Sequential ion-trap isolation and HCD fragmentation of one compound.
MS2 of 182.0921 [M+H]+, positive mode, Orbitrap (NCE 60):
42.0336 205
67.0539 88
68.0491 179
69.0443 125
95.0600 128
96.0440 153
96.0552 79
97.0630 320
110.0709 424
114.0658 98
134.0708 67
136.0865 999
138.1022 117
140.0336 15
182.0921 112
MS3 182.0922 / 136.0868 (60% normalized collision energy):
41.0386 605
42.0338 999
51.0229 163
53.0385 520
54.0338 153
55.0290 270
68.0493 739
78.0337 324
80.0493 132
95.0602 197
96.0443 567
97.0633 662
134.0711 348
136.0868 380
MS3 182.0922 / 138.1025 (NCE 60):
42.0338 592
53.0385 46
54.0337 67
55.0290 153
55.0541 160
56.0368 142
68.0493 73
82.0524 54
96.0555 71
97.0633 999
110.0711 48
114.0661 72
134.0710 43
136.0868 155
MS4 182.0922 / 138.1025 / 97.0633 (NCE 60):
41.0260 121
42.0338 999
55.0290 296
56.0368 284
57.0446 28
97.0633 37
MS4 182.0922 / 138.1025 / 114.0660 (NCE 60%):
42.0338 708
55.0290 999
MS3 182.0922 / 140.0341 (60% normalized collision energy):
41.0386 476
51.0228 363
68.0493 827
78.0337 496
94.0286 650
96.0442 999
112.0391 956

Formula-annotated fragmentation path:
C8H12N3O2+, minus CH2O2 gives C7H10N3+
C8H12N3O2+, minus CO2 gives C7H12N3+, minus C3H5 gives C4H7N3+
Formula: C8H11N3O2
Smiles: Cc1nc2n(n1)CC(C(=O)O)CC2
